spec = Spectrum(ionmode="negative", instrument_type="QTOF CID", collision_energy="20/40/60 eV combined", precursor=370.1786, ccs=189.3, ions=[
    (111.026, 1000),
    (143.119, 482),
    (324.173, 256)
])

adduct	[M+HCOO]-
formula	C16H24FN3O3
fragments	324.173 C16H23FN3O3-; 143.119 C7H15N2O-; 111.026 C6H4FO-
smiles	CN(CC(=O)NC(C)(C)C)C(=O)NCCOc1ccc(F)cc1
